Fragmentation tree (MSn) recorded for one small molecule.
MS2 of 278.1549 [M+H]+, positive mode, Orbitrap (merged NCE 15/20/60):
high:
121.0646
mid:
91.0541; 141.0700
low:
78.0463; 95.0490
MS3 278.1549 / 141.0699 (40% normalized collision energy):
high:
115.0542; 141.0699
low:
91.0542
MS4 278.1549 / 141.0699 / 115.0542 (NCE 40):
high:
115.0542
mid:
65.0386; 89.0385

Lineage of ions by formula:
C19H20NO+, minus C8H11NO gives C11H9+, minus C2H2 gives C9H7+
FORMULA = C19H19NO
CLASS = Benzenoids > Naphthalenes
SMILES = COc1ccc(CNCc2cccc3ccccc23)cc1
